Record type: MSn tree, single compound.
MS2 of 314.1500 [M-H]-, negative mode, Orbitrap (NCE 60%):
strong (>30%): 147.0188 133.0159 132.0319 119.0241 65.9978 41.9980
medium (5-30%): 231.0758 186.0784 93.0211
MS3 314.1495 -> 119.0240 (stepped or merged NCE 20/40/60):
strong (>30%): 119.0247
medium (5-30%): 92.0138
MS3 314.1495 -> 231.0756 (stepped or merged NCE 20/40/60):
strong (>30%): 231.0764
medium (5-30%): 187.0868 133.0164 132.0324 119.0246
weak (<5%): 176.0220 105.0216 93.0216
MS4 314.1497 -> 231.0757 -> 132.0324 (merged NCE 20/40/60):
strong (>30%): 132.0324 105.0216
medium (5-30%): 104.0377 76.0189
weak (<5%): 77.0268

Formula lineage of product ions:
C17H20N3O3- -(C5H9N)-> C12H11N2O3- -(C5H7O2)-> C7H4N2O-
formula: C17H21N3O3
smiles: CC(C)(C)c1cc(NC(=O)c2ccnc(OCC3CC3)c2)on1
